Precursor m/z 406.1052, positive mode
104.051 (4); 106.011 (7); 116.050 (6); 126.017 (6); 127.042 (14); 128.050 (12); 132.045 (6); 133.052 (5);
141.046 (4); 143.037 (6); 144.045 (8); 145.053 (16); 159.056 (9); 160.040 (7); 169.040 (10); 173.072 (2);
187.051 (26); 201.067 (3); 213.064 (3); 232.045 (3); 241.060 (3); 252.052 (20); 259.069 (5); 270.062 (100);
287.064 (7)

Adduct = [M+H]+
Neutral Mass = 405.0970
Formula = C16H18F3N3O4S
Precursor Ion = C16H19F3N3O4S+
Fragments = 169.040 C10H5N2O+; 159.056 C9H7N2O+; 144.045 C9H6NO+; 126.017 C3H3F3NO+; 106.011 C3H2F2NO+
Smiles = CCN(CC)S(=O)(=O)c1ccc2nc(O)cc(C(=O)NCC(F)(F)F)c2c1
Name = 6-(diethylsulfamoyl)-2-hydroxy-N-(2,2,2-trifluoroethyl)quinoline-4-carboxamide
Instrument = Bruker timsTOF Pro 2
Collision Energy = 60 eV
Ccs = 193.7
